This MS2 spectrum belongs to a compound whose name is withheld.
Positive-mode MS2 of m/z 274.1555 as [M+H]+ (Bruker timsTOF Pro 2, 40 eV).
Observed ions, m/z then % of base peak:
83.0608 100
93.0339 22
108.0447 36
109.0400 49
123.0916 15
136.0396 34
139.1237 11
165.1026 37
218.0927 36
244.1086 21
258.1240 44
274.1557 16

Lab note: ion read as [M+H]+, so M = 274.1555 - 1.0073 = 273.1482 Da.
12 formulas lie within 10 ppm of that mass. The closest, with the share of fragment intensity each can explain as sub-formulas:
C8H19N9S -0.7 ppm, 56%
C15H19N3O2 +1.8 ppm, 100%
C12H20FN3O3 -2.4 ppm, 72%
C10H20ClN7 +5.0 ppm, 92%
C8H16FN9O +7.5 ppm, 67%
Note: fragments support C15H19N3O2 best. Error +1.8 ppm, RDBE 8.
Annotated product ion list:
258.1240 C14H16N3O2+, loss of CH4
218.0927 C11H12N3O2+, loss of butene (C4H8)
165.1026 C9H13N2O+, loss of C6H7NO
109.0400 C5H5N2O+, loss of C10H15NO
83.0608 C4H7N2+, loss of C11H13NO2
Portions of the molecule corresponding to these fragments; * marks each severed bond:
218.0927 *c1cc(C(=O)Nc2cccc(O)c2)n(C)n1
165.1026 *C(=O)c1cc(C(C)(C)C)nn1C
109.0400 *C(=O)c1cc(*)nn1C
83.0608 *c1cc(*)n(C)n1
The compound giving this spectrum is 3-tert-butyl-N-(3-hydroxyphenyl)-1-methyl-1H-pyrazole-5-carboxamide, C15H19N3O2, SMILES Cn1nc(C(C)(C)C)cc1C(=O)Nc1cccc(O)c1.
